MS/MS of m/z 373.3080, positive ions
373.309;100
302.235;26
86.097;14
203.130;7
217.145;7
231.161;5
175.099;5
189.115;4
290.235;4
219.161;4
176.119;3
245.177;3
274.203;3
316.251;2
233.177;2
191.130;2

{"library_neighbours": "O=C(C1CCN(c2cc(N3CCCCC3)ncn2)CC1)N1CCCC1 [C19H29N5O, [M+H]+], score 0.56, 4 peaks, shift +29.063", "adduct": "[M+H]+", "neutral_mass": "372.3001", "candidate_formulas": "C21H36N6 (+1.6 ppm), C25H40O2 (-5.7 ppm), C22H41FO3 (-8.7 ppm), C21H41FN2S (+8.8 ppm); 9 CHNOPSFCl formulas within 10 ppm", "formula": "C21H36N6", "rdbe": "7", "smiles": "CCN1CCCN(c2cc(C3CC3)nc(N3CCCN(CC)CC3)n2)CC1", "instrument": "Bruker timsTOF Pro 2", "collision_energy": "stepped 20/40/60 eV", "ccs": "197.9"}
